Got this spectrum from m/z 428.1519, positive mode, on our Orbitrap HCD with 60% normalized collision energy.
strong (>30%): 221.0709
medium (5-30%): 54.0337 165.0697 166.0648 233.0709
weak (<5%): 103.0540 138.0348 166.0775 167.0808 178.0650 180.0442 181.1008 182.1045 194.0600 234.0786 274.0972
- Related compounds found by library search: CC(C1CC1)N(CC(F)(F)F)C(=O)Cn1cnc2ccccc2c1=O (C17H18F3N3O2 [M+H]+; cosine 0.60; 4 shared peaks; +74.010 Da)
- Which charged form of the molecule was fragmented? [M+H]+
- Which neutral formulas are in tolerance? C24H18FN5O2 (+0.4 ppm), C16H19F6N5O2 (+0.8 ppm), C14H29Cl2F2N3O5 (-1.4 ppm), C20H26FNO6S (-4.4 ppm); 93 CHNOPSFCl formulas within 5 ppm
- Top-ranked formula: C24H18FN5O2
- Tentative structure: N#CCCn1cc(C(=O)Nc2ccc(F)c(C(N)=O)c2)c(-c2cccc3ccccc23)n1
